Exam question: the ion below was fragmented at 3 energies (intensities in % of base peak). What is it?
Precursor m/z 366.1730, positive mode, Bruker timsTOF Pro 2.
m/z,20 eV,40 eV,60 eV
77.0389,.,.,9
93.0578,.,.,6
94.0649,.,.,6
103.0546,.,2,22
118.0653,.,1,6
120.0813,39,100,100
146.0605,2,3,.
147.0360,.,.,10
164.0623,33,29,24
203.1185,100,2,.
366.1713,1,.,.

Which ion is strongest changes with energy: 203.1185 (C12H15N2O+) at the low end, 120.0813 (C8H10N+) at the high end.
ADDUCT: [M+H]+
FRAGMENTS: 203.1185 C12H15N2O+; 164.0623 C8H7FN3+; 147.0360 C8H4FN2+; 120.0813 C8H10N+; 103.0546 C8H7+
FORMULA: C20H20FN5O
SMILES: CC(Nc1ncnc2c(F)cccc12)c1ccc(NC(=O)NC2CC2)cc1
NAME: 3-cyclopropyl-1-(4-{1-[(8-fluoroquinazolin-4-yl)amino]ethyl}phenyl)urea
